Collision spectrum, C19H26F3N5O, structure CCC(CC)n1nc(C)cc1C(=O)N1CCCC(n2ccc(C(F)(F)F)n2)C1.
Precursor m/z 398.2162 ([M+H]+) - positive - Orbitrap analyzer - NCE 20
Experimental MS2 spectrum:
pico 192.1125 intens. 18 C10H14N3O+, pico 288.1252 intens. 5 C14H15FN5O+, pico 308.1324 intens. 5 C14H16F2N5O+, pico 328.1376 intens. 100 C14H17F3N5O+, pico 398.2161 intens. 16 C19H27F3N5O+
